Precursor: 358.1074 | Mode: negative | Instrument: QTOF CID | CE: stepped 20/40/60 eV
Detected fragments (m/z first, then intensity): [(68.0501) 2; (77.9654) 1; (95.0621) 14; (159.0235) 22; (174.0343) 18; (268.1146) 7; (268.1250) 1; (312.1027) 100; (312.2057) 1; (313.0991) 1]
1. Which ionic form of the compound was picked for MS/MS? [M+HCOO]-
2. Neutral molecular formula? C13H19N3O4S
3. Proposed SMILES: Cc1cnn(C)c1S(=O)(=O)N1CCC2(CC1)CC2C(=O)O
